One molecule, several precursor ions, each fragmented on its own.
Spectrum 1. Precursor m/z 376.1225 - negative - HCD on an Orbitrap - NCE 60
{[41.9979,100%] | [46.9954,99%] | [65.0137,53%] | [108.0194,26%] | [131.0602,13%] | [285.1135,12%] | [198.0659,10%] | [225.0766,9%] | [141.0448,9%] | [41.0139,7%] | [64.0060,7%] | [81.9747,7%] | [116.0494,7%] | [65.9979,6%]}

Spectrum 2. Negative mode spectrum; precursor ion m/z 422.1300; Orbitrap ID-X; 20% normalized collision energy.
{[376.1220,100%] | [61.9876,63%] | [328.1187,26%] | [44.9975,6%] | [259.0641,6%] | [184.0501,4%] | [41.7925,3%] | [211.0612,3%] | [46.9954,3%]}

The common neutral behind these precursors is 377.1298 from 376.1225 as [M-H]-; 377.1318 from 422.1300 as [M+HCOO]-.
FORMULA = C20H19N5OS
FRAGMENTS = from the [M-H]- precursor, 285.1135 C18H13N4-; 225.0766 C12H9N4O-; 141.0448 C9H5N2-; 131.0602 C8H7N2-; 46.9954 CH3S-
SMILES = CSc1nn(Cc2ccccc2)c(N)c1-c1nc(-c2cccc(C)c2)no1
